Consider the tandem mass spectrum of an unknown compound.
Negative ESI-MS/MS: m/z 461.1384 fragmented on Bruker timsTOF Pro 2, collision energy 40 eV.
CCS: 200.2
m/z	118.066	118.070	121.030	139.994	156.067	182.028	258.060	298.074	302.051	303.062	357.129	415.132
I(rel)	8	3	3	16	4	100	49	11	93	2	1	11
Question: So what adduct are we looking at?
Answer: [M+HCOO]-
Question: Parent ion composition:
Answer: C22H25N2O7S-
Question: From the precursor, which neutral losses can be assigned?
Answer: CH2O2 (formic acid from the adduct) to 415.132
Question: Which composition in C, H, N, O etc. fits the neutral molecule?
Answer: C21H24N2O5S
Question: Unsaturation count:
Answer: 11
Question: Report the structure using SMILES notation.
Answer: CC(C)CNC(=O)COC(=O)c1cccc(S(=O)(=O)N2CCc3ccccc32)c1
Question: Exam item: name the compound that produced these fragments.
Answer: [(2-methylpropyl)carbamoyl]methyl 3-(2,3-dihydro-1H-indole-1-sulfonyl)benzoate
